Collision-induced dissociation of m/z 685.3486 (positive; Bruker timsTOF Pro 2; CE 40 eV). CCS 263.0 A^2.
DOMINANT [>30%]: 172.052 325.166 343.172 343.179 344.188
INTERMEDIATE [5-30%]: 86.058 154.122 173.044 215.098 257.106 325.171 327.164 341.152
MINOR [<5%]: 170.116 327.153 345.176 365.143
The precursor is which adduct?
[2M+H]+
State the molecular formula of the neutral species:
C18H22N4O3
Label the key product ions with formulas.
325.166 C18H21N4O2+; 172.052 C9H6N3O+; 154.122 C9H16NO+; 86.058 C4H8NO+
Deduced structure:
O=C(c1ccc(-c2ncn[nH]2)cc1)N1CCOCC1C1CCCC1O
